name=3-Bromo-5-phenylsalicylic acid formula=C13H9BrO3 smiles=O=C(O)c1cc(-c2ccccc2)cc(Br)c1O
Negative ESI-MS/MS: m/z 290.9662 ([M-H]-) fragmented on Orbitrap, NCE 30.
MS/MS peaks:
• m/z 78.918, intensità 100
• m/z 167.050, intensità 35
• m/z 246.975, intensità 58
• m/z 290.965, intensità 16
